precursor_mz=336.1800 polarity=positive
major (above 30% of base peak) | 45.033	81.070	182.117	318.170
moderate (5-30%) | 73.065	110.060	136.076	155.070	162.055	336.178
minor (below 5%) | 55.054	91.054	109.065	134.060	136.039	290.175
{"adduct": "[M+H]+", "candidate_formulas": "C13H26ClN5O3 (+0.9 ppm), C18H25NO5 (-1.6 ppm), C11H22FN7O4 (+3.0 ppm), C9H24F3N7OS (+3.6 ppm); 11 CHNOPSFCl formulas within 5 ppm", "formula": "C18H25NO5", "fragments": "318.170 C18H24NO4+; 182.117 C10H16NO2+; 45.033 C2H5O+", "smiles": "CCOCCOc1cccc(NC(=O)C2CCCCC2C(=O)O)c1", "instrument": "Orbitrap ID-X", "collision_energy": "NCE 15/20/60 merged"}
